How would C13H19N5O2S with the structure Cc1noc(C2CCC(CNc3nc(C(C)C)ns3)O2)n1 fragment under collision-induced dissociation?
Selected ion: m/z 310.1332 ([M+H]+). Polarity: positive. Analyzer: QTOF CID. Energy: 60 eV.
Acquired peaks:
86.0056 (Intensität 100)
102.0374 (Intensität 99)
113.0172 (Intensität 94) C4H5N2S+
80.0492 (Intensität 38) C5H6N+
81.0444 (Intensität 32) C4H5N2+
83.0491 (Intensität 32) C5H7O+
95.0606 (Intensität 30) C5H7N2+
69.0444 (Intensität 24) C3H5N2+
70.0654 (Intensität 24) C4H8N+
85.0102 (Intensität 23)
111.0551 (Intensität 22) C5H7N2O+
182.0751 (Intensität 22) C8H12N3S+
67.0415 (Intensität 20) C4H5N+
107.0602 (Intensität 20) C6H7N2+
75.0014 (Intensität 19)
81.0331 (Intensität 19) C5H5O+
Ion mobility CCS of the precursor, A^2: 166.6
